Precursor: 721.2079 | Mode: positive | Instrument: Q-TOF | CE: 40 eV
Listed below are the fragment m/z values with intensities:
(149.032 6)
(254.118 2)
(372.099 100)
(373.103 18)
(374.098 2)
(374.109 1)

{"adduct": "[2M+Na]+", "formula": "C16H19N3O4S", "smiles": "COC(=O)c1cn[nH]c1S(=O)(=O)N1CCCCc2cccc(C)c21"}
